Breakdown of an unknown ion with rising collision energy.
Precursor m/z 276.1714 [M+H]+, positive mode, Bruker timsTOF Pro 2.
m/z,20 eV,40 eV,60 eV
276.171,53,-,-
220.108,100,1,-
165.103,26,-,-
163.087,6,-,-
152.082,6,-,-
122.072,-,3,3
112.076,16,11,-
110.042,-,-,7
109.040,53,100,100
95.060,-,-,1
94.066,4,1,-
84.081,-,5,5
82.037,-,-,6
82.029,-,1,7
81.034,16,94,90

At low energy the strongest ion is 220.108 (C11H14N3O2+), but at high energy 109.040 (C5H5N2O+) outgrows it.
Dominant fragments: 220.108 C11H14N3O2+, 165.103 C9H13N2O+, 112.076 C6H10NO+, 109.040 C5H5N2O+, 81.034 C5H5O+. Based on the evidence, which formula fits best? C15H21N3O2. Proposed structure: Cc1c(C(=O)N(C)Cc2ccoc2)cnn1C(C)(C)C.
